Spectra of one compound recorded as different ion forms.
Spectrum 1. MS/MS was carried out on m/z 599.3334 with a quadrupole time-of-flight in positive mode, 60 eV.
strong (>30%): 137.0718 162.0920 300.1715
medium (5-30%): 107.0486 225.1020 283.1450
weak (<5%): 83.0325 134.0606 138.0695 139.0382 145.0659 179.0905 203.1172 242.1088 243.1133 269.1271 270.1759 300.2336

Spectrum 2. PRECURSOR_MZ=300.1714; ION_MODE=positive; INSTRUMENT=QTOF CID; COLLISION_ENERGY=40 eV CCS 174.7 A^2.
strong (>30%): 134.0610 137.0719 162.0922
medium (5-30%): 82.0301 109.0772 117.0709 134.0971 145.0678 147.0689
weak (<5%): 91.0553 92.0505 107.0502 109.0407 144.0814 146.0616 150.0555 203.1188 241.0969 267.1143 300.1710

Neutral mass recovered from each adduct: 299.1631 from 599.3334 as [2M+H]+, 299.1641 from 300.1714 as [M+H]+.
- Molecular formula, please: C17H21N3O2
- Key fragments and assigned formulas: from the [M+H]+ precursor, 162.0922 C10H12NO+; 137.0719 C7H9N2O+; 134.0610 C8H8NO+; 109.0772 C6H9N2+; 82.0301 C4H4NO+
- Structure, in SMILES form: CC1CN(C(=O)c2cn(C)nc2CC)c2ccc(C)cc2O1
